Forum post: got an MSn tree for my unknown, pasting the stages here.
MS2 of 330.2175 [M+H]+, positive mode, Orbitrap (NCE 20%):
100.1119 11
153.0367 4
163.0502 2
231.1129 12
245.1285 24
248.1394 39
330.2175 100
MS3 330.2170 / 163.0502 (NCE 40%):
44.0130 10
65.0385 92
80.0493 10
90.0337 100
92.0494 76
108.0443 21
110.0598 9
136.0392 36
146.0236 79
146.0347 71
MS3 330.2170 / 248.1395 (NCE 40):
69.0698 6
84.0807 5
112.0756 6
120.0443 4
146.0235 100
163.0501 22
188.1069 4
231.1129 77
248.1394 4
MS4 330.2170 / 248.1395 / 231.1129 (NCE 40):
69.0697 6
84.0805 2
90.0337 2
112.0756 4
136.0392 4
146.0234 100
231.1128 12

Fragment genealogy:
C19H28N3O2+, minus C11H21N gives C8H7N2O2+
C19H28N3O2+, minus C6H10 gives C13H18N3O2+, minus H3N gives C13H15N2O2+
formula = C19H27N3O2
smiles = O=C(Nc1cccc(C(=O)N2CCCCC2)c1)NC1CCCCC1
